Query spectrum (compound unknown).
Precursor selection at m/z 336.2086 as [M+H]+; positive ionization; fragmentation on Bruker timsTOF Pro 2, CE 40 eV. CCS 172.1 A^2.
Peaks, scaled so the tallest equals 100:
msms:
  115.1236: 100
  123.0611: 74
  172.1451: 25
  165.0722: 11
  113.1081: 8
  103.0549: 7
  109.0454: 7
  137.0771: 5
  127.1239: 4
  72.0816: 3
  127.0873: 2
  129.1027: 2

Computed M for [M+H]+: 336.2086 - 1.0073 = 335.2013
Q: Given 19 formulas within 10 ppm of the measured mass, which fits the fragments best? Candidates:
C18H26FN3O2 +1.2 ppm, 100%
C11H23F2N9O +5.8 ppm, 93%
C16H25F4N3 +8.5 ppm, 81%
C14H22FN9 +9.3 ppm, 84%
C13H24F3N7 -9.6 ppm, 81%
C18H26FN3O2 explains the most fragment signal, so it is taken as the formula (+1.2 ppm, 7 rings plus double bonds).
Diagnostic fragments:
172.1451 C8H18N3O+, loss of C10H9FO
165.0722 C10H10FO+, loss of C8H17N3O
137.0771 C9H10F+, loss of C9H17N3O2
123.0611 C8H8F+, loss of C10H19N3O2
115.1236 C6H15N2+, loss of C12H12FNO2
113.1081 C6H13N2+, loss of C12H14FNO2
109.0454 C7H6F+, loss of C11H21N3O2; fluorobenzyl
Proposed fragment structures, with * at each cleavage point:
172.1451 *NCC(=O)N1CCN(CC)CC1
165.0722 *C(=O)CC(C)c1ccccc1F
137.0771 *CC(C)c1ccccc1F
123.0611 *C(C)c1ccccc1F
Formula C18H26FN3O2 - structure C(NC(=O)CC(C)c1ccccc1F)C(=O)N1CCN(CC)CC1.
